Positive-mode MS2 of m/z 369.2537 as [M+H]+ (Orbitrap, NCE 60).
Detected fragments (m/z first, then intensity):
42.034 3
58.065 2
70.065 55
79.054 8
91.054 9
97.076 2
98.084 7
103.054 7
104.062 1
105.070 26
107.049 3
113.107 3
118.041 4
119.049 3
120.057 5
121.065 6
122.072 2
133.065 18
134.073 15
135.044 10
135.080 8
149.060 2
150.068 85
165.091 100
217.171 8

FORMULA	C23H32N2O2
SMILES	COc1ccc(CCN2CCN(CCCc3ccccc3)CC2)cc1OC
NAME	Cutamesine
